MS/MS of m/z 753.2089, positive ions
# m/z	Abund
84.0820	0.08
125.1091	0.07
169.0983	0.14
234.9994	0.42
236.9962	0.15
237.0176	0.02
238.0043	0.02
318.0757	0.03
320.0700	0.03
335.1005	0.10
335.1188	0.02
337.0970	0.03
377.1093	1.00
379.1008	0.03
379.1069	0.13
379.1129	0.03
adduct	[2M+H]+
formula	C19H21ClN2O2S
fragments	169.0983 C8H13N2O2+, 125.1091 C7H13N2+, 84.0820 C5H10N+
diagnostic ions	84.0820 = tetrahydropyridinium (piperidine type)
smiles	O=C(C)NC1CCCN(C(=O)c2cc(C)c(-c3cccc(Cl)c3)s2)C1
name	N-{1-[5-(3-chlorophenyl)-4-methylthiophene-2-carbonyl]piperidin-3-yl}acetamide
instrument	Bruker timsTOF Pro 2
collision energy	40 eV
ccs	254.5
